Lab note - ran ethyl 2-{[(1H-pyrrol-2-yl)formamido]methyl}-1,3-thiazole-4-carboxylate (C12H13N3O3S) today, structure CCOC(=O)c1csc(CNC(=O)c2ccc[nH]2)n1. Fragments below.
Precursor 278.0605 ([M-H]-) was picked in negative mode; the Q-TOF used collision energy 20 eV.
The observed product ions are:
278.0610|64 (C12H12N3O3S-); 234.0704|7 (C11H12N3OS-); 193.0435|5; 156.0127|100 (C6H6NO2S-); 133.0407|4; 127.9812|10 (C4H2NO2S-); 113.0178|3 (C4H5N2S-); 83.9913|4 (C3H2NS-)
